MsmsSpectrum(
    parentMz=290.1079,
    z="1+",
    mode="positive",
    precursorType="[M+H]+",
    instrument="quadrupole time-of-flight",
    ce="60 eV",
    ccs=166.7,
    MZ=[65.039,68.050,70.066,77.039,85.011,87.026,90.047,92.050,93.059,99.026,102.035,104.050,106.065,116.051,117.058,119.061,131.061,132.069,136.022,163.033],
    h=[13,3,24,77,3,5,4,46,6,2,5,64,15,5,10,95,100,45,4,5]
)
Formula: C13H15N5OS
Fragments: 77.039 C6H5+, 70.066 C4H8N+, 68.050 C4H6N+
Groups: amide; thioether; benzene ring
Smiles: n1nc(CSCC(=O)NCC=C)n(-c2ccccc2)n1
Name: 2-{[(1-phenyl-1H-1,2,3,4-tetrazol-5-yl)methyl]sulfanyl}-N-(prop-2-en-1-yl)acetamide
